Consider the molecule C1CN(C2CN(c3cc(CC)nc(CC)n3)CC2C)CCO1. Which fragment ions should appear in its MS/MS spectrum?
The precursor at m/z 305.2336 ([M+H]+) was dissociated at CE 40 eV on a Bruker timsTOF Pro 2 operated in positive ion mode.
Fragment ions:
84.0815	3
100.0761	3
112.0760	37
127.0871	3
137.1058	7
152.1188	100
154.1231	9
164.1187	45
176.1192	5
178.1347	6
202.1343	3
203.1412	3
204.1501	9
218.1657	35
263.1873	33
305.2342	43
